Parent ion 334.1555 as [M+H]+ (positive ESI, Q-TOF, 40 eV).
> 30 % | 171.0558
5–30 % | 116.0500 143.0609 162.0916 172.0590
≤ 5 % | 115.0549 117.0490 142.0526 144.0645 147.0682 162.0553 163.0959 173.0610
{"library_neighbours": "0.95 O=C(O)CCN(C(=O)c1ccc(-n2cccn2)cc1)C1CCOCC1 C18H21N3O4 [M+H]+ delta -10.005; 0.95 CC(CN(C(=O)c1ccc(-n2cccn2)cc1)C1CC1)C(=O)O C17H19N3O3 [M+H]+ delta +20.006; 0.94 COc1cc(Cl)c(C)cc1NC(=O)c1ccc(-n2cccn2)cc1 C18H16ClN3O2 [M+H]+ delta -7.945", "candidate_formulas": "C20H19N3O2 (+1.5 ppm), C14H24ClN3O4 (+8.1 ppm), C9H25ClFN7OS (-9.5 ppm); 46 CHNOPSFCl formulas within 10 ppm", "formula": "C20H19N3O2", "rdbe": "13", "smiles": "COc1ccc2c(c1)CCCN2C(=O)c1ccc(-n2cccn2)cc1"}
